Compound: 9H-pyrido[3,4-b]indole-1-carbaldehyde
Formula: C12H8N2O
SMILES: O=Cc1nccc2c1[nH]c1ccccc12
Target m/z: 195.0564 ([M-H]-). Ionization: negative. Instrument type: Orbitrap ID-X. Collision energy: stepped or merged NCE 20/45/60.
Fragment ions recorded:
strong (>30%): 167.0606 195.0556
medium (5-30%): 140.0498
